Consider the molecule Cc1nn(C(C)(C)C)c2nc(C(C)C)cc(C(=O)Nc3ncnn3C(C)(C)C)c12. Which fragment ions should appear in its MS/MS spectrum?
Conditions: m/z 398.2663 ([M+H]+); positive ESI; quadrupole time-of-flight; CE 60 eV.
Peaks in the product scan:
132.056 (29%) 160.087 (21%) 161.095 (40%) 174.103 (100%)(C10H12N3+) 176.119 (70%)(C10H14N3+) 201.112 (11%) 202.098 (28%)(C11H12N3O+) 230.139 (28%) 244.120 (40%) 258.146 (18%)(C12H16N7+) 268.131 (23%)(C13H14N7+) 270.111 (19%) 271.117 (20%) 286.142 (66%)(C13H16N7O+)
CCS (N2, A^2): 206.8
